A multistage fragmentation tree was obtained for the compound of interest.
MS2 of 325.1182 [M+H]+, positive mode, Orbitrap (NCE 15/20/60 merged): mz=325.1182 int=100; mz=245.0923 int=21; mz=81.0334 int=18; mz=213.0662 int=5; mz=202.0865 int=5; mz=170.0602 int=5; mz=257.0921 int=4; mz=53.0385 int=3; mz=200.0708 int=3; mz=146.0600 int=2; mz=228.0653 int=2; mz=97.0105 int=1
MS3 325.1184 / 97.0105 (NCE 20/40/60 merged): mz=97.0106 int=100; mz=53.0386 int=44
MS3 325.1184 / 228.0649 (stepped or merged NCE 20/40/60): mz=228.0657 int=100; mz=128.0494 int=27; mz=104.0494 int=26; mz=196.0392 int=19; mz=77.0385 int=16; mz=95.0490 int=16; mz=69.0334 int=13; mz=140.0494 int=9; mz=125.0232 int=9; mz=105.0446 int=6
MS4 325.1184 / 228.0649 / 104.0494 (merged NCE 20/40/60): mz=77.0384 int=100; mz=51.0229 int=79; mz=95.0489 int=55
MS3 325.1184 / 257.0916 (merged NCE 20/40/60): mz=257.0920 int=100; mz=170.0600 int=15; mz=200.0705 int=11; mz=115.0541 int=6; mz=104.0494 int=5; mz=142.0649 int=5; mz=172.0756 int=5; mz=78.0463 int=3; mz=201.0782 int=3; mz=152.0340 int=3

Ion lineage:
C18H17N2O4+, minus C5H7NO gives C13H10NO3+
C18H17N2O4+, minus C4H4O gives C14H13N2O3+
FORMULA	C18H16N2O4
SMILES	COc1cc(=O)n(-c2ccccc2)cc1C(=O)NCc1ccco1
